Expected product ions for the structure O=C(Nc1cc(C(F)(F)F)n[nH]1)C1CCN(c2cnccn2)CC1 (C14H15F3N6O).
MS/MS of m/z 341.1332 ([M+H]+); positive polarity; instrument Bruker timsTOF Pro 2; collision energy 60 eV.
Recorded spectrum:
{79.030, 31}
{81.045, 19}
{93.058, 9}
{107.061, 14}
{108.056, 100}
{117.045, 7}
{120.056, 8}
{132.037, 9}
{133.064, 7}
{134.072, 41}
{146.072, 6}
{158.016, 6}
{160.088, 6}
{162.103, 10}
{172.087, 6}
CCS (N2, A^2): 178.6
